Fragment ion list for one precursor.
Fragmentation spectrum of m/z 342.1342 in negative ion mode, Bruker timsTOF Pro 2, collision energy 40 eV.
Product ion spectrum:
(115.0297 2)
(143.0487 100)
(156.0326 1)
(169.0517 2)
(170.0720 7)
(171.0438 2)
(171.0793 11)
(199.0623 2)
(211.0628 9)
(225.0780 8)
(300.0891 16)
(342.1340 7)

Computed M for [M-H]-: 342.1342 + 1.0073 = 343.1415
53 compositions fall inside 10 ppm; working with C20H17N5O (-5.3 ppm; RDBE 15).
Main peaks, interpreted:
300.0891 C17H10N5O-, loss of C3H6
225.0780 C12H9N4O-, loss of C8H7N
211.0628 C11H7N4O-, loss of C9H9N
143.0487 C10H7O-, loss of C10H9N5
Rough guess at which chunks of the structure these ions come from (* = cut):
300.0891 *N(Cc1cccc(C#N)c1)C(=O)c1ccc(-c2ncn[nH]2)cc1
225.0780 *N(CC=C)C(=O)c1ccc(-c2ncn[nH]2)cc1
211.0628 *CN(C*)C(=O)c1ccc(-c2ncn[nH]2)cc1
Annotation: C=CCN(Cc1cccc(C#N)c1)C(=O)c1ccc(-c2ncn[nH]2)cc1, C20H17N5O
